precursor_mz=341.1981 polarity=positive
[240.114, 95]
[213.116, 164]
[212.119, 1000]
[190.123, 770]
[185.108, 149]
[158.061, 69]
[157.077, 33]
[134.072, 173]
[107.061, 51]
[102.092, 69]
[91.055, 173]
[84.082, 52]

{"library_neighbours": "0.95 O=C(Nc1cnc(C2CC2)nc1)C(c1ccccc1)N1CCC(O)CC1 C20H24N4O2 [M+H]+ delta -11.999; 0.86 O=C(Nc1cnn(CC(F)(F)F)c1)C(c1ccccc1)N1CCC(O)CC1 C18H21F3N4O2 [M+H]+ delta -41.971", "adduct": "[M+H]+", "formula": "C19H24N4O2", "fragments": "212.119 C13H14N3+, 190.123 C12H16NO+, 91.055 C7H7+", "diagnostic_ions": "91.055 = benzyl/tropylium; 84.082 = tetrahydropyridinium (piperidine type)", "rdbe": "10", "groups": "amide; alcohol; tertiary amine; benzene ring; piperidine; pyrimidine", "smiles": "CCc1ncc(NC(=O)C(c2ccccc2)N2CCC(O)CC2)cn1", "instrument": "Bruker timsTOF Pro 2", "collision_energy": "40 eV", "ccs": "191.9"}
